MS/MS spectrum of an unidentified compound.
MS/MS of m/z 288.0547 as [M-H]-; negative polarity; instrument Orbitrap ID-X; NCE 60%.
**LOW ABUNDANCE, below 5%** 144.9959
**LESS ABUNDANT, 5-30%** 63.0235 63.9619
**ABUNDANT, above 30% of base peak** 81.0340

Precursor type [M-H]-; M(neutral) = 288.0547 + 1.0073 = 289.0620 Da.
formula_candidates=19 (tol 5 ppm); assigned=C11H15NO6S; error=-0.1 ppm; rdbe=5
Here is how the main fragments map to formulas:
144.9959 C5H5O3S-, loss of C6H9NO3
81.0340 C5H5O-, loss of C6H9NO5S
63.9619 O2S-, loss of C11H14NO4
63.0235 C5H3-, loss of C6H11NO6S
We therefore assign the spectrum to CCC1(O)CN(S(=O)(=O)c2cc(C(=O)O)oc2C)C1, a compound of formula C11H15NO6S.
